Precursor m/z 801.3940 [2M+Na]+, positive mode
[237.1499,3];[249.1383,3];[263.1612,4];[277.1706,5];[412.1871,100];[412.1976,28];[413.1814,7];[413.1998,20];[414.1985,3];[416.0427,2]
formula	C20H25F2N5O
precursor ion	C40H50F4N10NaO2+
rdbe	10
groups	amide; tertiary amine; benzene ring; piperazine; aryl fluoride
name	6-{4-[1-(2,4-difluorophenyl)propyl]piperazin-1-yl}-N,N-dimethylpyridazine-3-carboxamide
smiles	CCC(c1ccc(F)cc1F)N1CCN(c2ccc(C(=O)N(C)C)nn2)CC1
instrument	Bruker timsTOF Pro 2
collision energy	40 eV
ccs	278.4
